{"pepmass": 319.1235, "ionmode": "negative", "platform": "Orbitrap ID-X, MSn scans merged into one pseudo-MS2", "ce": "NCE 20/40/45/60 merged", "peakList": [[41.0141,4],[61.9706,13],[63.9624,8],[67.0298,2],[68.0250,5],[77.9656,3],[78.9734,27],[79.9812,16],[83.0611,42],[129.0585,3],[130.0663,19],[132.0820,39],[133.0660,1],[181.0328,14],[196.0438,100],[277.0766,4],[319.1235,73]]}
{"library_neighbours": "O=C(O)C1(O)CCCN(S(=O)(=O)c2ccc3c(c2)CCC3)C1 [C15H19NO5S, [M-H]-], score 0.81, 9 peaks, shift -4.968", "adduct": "[M-H]-", "candidate_formulas": "C15H20N4O2S (+0.2 ppm), C13H14F2N8 (-0.5 ppm), C9H23Cl2FN6O (+4.2 ppm), C14H24O6S (+4.4 ppm); 24 CHNOPSFCl formulas within 5 ppm", "formula": "C15H20N4O2S", "precursor_ion": "C15H19N4O2S-", "rdbe": "8", "smiles": "CC(C)n1ncnc1CNS(=O)(=O)c1ccc2c(c1)CCC2"}
